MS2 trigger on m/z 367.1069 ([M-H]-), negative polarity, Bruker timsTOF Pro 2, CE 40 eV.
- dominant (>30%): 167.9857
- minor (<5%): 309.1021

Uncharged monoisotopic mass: 368.1139. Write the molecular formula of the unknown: C17H21ClN2O5. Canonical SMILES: C1CCN(C(=O)CC)C(C(=O)Nc2ccc(OCC(=O)O)c(Cl)c2)C1.
